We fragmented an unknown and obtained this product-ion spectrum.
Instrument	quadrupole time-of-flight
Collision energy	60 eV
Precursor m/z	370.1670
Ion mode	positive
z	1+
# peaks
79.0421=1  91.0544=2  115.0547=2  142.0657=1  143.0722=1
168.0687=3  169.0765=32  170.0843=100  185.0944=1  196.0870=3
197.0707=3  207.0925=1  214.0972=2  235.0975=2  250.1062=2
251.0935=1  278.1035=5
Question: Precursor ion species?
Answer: [M+H]+
Question: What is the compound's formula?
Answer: C22H19N5O
Question: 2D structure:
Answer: O=C(Nc1ccn(Cc2ccccc2)n1)c1ccc(Nc2ccncc2)cc1
